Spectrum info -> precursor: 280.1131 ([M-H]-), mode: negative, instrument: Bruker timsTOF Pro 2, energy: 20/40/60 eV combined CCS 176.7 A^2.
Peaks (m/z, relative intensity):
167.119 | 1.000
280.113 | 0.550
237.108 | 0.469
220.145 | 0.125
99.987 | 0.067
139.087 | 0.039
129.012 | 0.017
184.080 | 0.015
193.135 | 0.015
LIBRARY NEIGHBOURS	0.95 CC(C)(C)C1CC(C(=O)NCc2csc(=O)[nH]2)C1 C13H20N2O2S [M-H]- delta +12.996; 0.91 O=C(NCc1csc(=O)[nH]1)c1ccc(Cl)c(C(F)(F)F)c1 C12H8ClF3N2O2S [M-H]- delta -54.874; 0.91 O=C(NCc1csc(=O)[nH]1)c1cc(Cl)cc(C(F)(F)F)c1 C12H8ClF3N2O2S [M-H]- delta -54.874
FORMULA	C13H19N3O2S
FRAGMENTS	167.119 C9H15N2O-, 139.087 C7H11N2O-, 99.987 C3H2NOS-
GROUPS	amide, tertiary amine, piperidine, thiazole
SMILES	O=C(NCc1csc(=O)[nH]1)C1CCN(C2CC2)CC1
